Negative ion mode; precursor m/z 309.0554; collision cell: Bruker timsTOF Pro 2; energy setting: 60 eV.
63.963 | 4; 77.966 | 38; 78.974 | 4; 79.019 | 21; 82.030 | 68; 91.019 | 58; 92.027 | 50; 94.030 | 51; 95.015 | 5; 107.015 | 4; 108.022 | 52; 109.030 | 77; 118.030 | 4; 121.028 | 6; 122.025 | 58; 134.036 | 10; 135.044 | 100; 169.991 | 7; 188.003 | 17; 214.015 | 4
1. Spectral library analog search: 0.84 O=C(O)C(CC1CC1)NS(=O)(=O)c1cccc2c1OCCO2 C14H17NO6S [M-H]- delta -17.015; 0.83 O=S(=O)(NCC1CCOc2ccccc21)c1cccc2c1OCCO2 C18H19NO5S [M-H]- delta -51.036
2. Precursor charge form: [M-H]-
3. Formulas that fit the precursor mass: C13H14N2O5S (+1.1 ppm), C9H18F3O4PS (+3.6 ppm), C15H16Cl2N2O (-4.2 ppm), C9H14N2O10 (-7.0 ppm), C9H7F5N6O (+8.1 ppm); 79 CHNOPSFCl formulas within 10 ppm
4. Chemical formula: C13H14N2O5S
5. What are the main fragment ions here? 135.044 C8H7O2-, 109.030 C6H5O2-, 108.022 C6H4O2-, 91.019 C6H3O-, 82.030 C4H4NO-
6. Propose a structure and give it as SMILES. Cc1ncoc1CNS(=O)(=O)c1cccc2c1OCCO2
